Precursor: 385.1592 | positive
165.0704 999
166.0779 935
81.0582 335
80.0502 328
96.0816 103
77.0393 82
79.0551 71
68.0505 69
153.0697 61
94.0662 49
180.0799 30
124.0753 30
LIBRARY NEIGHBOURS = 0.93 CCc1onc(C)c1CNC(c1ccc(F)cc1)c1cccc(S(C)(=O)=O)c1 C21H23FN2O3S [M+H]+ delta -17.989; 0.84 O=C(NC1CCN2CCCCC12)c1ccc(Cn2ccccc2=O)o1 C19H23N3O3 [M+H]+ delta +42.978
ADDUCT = [M+H]+
NEUTRAL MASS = 384.1508
FORMULA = C21H24N2O3S
PRECURSOR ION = C21H25N2O3S+
FRAGMENTS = 166.0779 C13H10+; 165.0704 C13H9+; 81.0582 C5H7N+
NAME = [(5-ethyl-3-methyl-1,2-oxazol-4-yl)methyl][(3-methanesulfonylphenyl)(phenyl)methyl]amine
SMILES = CCc1onc(C)c1CNC(c1ccccc1)c1cccc(S(C)(=O)=O)c1
INSTRUMENT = Bruker timsTOF Pro 2
COLLISION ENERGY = 60 eV
